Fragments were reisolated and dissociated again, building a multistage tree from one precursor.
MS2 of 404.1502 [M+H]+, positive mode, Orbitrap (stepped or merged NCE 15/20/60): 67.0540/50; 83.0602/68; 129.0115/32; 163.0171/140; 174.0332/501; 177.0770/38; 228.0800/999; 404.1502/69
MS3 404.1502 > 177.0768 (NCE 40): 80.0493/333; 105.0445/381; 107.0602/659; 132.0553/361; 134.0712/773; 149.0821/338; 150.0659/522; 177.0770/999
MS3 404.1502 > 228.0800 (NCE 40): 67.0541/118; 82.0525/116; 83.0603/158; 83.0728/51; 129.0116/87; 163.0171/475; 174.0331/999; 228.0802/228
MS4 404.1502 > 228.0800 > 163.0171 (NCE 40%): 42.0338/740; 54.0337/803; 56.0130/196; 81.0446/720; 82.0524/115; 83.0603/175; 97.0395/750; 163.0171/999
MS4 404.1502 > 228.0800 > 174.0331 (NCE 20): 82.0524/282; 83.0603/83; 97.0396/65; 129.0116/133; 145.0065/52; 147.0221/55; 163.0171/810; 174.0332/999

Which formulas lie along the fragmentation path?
C17H22N7O3S+ -(C9H13N3O2S)-> C8H9N4O+
C17H22N7O3S+ -(C8H8N4O)-> C9H14N3O2S+ -(C4H6)-> C5H8N3O2S+
FORMULA: C17H21N7O3S
SMILES: c1(OC2CCN(S(=O)(=O)c3nccn3C)CC2)ncc(-c2cnn(C)c2)cn1
